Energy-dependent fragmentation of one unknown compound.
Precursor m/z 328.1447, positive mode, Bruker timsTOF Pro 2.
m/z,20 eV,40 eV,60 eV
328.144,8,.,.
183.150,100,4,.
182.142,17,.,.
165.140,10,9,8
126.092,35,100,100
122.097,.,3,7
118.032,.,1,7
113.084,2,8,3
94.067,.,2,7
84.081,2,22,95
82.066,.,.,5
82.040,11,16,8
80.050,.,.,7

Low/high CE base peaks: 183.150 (C10H19N2O+) / 126.092 (C7H12NO+).
Adduct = [M+H]+
Fragments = 183.150 C10H19N2O+, 165.140 C10H17N2+, 126.092 C7H12NO+, 84.081 C5H10N+, 82.040 C3H4N3+
Formula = C13H21N5O3S
Smiles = CC(=O)N(CC1CCCN1S(=O)(=O)c1cnnn1C)C1CC1
